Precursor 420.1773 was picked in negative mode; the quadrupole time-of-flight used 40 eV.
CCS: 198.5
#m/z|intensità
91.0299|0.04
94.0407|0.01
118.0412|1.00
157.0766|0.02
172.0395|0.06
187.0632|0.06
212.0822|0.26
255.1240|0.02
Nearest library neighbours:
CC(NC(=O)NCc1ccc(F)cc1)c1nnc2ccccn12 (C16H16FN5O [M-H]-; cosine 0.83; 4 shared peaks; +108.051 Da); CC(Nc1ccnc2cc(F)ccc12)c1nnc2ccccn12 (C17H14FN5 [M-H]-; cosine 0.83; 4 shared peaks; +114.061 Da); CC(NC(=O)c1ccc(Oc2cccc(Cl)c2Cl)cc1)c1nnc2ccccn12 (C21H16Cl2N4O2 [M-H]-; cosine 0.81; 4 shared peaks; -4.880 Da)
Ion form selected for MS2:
[M+HCOO]-
Monoisotopic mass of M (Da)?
375.1808
Predicted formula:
C20H21N7O
Formula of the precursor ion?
C21H22N7O3-
Predicted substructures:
urea, benzene ring, pyridine, imidazole
Tentative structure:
CC(NC(=O)NCc1ccc(Cn2ccnc2)cc1)c1nnc2ccccn12
Proper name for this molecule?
1-({4-[(1H-imidazol-1-yl)methyl]phenyl}methyl)-3-(1-{[1,2,4]triazolo[4,3-a]pyridin-3-yl}ethyl)urea
